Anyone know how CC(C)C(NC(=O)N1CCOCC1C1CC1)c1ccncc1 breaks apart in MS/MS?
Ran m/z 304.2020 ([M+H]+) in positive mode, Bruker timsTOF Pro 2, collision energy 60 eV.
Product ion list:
strong (>30%): 79.043 [C5H5N+] 106.054 [C6H6N2+] 107.062 [C6H7N2+] 134.048 [C7H6N2O+]
medium (5-30%): 93.059 [C6H7N+] 177.103 [C10H13N2O+]
weak (<5%): 124.077 [C7H10NO+] 149.108 [C9H13N2+]
